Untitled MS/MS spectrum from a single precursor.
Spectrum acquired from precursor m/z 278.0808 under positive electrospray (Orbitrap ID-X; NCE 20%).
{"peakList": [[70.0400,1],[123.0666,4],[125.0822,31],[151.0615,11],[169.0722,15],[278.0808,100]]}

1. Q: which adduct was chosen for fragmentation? [M+H]+
2. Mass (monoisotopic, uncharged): 277.0730
3. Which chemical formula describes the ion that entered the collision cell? C12H13ClN5O+
4. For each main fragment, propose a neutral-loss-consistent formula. 151.0615 C6H7N4O+; 125.0822 C5H9N4+; 123.0666 C5H7N4+
5. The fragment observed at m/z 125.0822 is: C5H9N4+
6. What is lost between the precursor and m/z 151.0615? C6H6ClN
7. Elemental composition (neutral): C12H12ClN5O
8. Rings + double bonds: 9
9. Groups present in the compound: urea, benzene ring, aryl chloride
10. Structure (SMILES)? O=C(Nc1ccccc1Cl)N1CCn2cnnc2C1
